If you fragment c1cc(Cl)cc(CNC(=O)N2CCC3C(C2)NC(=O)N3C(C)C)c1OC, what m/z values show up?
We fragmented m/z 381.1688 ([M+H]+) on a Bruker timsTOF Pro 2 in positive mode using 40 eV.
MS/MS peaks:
# Big peaks (30-100%)
125.0160 [C7H6Cl+]	155.0266 [C8H8ClO+]
# Mid-size peaks (5-30%)
91.0548 [C7H7+]	125.0716 [C6H9N2O+]	127.0319 [C7H8Cl+]	142.0984 [C6H12N3O+]	168.0772 [C7H10N3O2+]	184.1452 [C9H18N3O+]
# Small peaks (0-5%)
82.0657 [C5H8N+]	89.0395 [C7H5+]	98.0969 [C6H12N+]	126.0921 [C7H12NO+]	153.0224 [C7H6ClN2+]	220.9828
